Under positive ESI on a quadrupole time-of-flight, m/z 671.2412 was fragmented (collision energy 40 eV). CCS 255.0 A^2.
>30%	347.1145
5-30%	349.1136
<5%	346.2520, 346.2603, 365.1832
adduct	[2M+Na]+
neutral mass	324.1256
formula	C14H20N4O3S
